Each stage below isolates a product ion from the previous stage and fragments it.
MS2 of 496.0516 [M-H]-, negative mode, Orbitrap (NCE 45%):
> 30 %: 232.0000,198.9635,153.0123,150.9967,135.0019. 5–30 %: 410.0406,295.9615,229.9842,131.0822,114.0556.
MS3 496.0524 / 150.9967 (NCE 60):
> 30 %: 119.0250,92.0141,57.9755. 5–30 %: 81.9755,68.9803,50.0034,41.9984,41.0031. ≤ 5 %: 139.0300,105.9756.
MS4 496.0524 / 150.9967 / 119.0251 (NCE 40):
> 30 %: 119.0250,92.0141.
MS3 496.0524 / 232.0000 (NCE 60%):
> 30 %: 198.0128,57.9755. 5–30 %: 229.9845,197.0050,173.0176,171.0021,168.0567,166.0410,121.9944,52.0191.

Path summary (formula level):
C17H18N7O5S3-, minus C11H15N5O4S2 gives C6H3N2OS-, minus S gives C6H3N2O-
1. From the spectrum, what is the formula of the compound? C17H19N7O5S3
2. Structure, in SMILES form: C(CCCN=C(N)N)(NC(=O)c1sccc1NS(=O)(=O)c1cccc2nsnc12)C(=O)O
